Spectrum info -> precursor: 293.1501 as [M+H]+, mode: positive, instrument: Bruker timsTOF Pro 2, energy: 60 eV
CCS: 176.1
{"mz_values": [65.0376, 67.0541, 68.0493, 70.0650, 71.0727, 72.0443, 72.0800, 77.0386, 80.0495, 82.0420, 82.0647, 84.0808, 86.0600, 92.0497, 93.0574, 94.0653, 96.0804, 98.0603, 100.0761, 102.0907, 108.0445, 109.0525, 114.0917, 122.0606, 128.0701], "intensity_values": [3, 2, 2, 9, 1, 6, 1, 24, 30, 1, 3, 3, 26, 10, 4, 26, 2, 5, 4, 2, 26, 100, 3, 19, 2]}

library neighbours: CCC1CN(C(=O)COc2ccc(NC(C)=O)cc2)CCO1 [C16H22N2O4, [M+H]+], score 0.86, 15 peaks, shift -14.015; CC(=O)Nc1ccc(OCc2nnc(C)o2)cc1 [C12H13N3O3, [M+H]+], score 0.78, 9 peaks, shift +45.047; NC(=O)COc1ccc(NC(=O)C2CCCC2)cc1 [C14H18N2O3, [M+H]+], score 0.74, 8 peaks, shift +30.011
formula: C15H20N2O4
precursor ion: C15H21N2O4+
fragments: 122.0606 C7H8NO+, 109.0525 C6H7NO+, 108.0445 C6H6NO+, 94.0653 C6H8N+, 92.0497 C6H6N+, 86.0600 C4H8NO+, 80.0495 C5H6N+, 77.0386 C6H5+
smiles: CC(=O)Nc1ccc(OCC(=O)N2CCOC(C)C2)cc1
